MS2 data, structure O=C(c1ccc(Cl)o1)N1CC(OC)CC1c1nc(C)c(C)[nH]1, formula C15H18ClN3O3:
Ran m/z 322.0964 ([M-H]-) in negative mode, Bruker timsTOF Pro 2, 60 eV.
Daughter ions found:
# S [30-100%]
133.076; 135.093
# M [5-30%]
89.999; 131.063; 146.074; 156.064
# W [0-5%]
91.034; 92.997; 121.080; 143.062; 145.056; 157.038; 160.088; 184.089
Collision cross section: 177.9
